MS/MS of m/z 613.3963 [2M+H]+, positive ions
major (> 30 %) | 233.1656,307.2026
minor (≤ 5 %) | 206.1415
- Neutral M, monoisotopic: 306.1943
- Molecular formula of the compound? C17H26N2O3
- Composition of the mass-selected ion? C34H53N4O6+
- What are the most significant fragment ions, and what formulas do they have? 307.2026 C17H27N2O3+; 233.1656 C14H21N2O+; 206.1415 C12H18N2O+
- Degrees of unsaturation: 6
- Compound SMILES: CCOC(=O)C(C)Nc1ccc(C)c(NC(=O)C(C)(C)C)c1
- Any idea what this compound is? ethyl 2-{[3-(2,2-dimethylpropanamido)-4-methylphenyl]amino}propanoate
- MS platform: Bruker timsTOF Pro 2
- Which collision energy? stepped 20/40/60 eV
- CCS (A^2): 243.0
